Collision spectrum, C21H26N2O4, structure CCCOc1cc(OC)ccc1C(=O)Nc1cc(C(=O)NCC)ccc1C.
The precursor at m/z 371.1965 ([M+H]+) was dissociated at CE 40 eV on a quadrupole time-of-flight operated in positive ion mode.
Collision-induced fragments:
Mass;Rel. Int.
95.050;3
108.081;15
134.061;17
137.060;10
149.060;3
151.040;100
165.092;14
175.076;3
179.119;14
193.087;30
284.092;3
326.140;8
Ion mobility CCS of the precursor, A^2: 196.3
